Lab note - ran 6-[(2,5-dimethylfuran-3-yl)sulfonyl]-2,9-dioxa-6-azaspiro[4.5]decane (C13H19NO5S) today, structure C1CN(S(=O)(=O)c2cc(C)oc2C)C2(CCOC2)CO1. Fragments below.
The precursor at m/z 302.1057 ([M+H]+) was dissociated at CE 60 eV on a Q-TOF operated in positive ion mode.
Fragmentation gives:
65.0391 0.079 [C5H5+]; 67.0417 0.035 [C4H5N+]; 67.0542 0.081 [C5H7+]; 70.0655 0.041 [C4H8N+]; 80.0501 0.126 [C5H6N+]; 82.0655 0.068 [C5H8N+]; 83.0497 1.000 [C5H7O+]; 84.0446 0.040 [C4H6NO+]
94.0661 0.041 [C6H8N+]; 95.0496 0.092 [C6H7O+]; 98.0604 0.101 [C5H8NO+]; 111.0445 0.178 [C6H7O2+]; 112.0761 0.056 [C6H10NO+]
